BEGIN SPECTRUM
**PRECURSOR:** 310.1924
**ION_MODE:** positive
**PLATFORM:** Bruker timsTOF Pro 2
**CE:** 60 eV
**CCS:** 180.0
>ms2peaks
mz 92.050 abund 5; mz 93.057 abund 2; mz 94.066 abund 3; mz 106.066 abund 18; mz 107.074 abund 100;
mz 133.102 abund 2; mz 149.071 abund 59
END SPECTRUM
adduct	[M+H]+
precursor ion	C19H24N3O+
fragments	149.071 C8H9N2O+, 107.074 C7H9N+, 106.066 C7H8N+
formula	C19H23N3O
rdbe	10
smiles	Cc1cc(C)c2c(c1)CCN(C(=O)NCc1ccc(C)nc1)C2
name	6,8-dimethyl-N-[(6-methylpyridin-3-yl)methyl]-1,2,3,4-tetrahydroisoquinoline-2-carboxamide
